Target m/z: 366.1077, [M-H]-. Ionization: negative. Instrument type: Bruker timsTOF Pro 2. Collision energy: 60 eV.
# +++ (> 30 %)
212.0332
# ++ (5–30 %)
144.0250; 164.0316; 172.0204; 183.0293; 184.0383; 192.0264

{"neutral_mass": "367.1144", "candidate_formulas": "C17H16F3N3O3 (+1.6 ppm), C15H21F3NO4P (-2.9 ppm), C18H23FNO2PS (-5.8 ppm), C12H23ClN5O4P (-7.2 ppm), C15H18FN5O3S (+9.6 ppm); 104 CHNOPSFCl formulas within 10 ppm", "formula": "C17H16F3N3O3", "smiles": "CN1CCN(C(=O)c2cc3ccc(C(F)(F)F)cc3[nH]c2=O)CCC1=O"}
